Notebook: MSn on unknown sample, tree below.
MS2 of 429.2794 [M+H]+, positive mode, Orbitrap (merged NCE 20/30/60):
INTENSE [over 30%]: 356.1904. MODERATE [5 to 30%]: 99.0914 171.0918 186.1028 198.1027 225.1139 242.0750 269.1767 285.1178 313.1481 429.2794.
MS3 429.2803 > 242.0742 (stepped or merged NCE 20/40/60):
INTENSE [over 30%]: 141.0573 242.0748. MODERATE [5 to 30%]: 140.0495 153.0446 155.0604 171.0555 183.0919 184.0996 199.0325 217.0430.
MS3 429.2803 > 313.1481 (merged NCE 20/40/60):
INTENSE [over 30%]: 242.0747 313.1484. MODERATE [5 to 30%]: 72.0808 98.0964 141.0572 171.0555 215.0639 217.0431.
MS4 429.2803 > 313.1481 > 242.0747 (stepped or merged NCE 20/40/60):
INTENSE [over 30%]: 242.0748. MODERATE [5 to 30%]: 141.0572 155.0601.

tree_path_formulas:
C23H37N6S+ -(C10H25N3)-> C13H12N3S+
C23H37N6S+ -(C6H16N2)-> C17H21N4S+ -(C4H9N)-> C13H12N3S+
Which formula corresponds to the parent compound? C23H36N6S. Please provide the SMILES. CCN(CC)CCNC(=S)Nc1ccc2nc(N3CCN(CC)CC3)cc(C)c2c1. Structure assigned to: D-I03.
